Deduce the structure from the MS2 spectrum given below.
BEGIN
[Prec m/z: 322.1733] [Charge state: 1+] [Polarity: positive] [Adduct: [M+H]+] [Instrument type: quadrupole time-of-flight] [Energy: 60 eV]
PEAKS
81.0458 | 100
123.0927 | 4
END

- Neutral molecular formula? C17H21F2N3O
- Molecular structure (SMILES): CC(C)n1ccc(CN2CC(O)CC2c2cc(F)ccc2F)n1
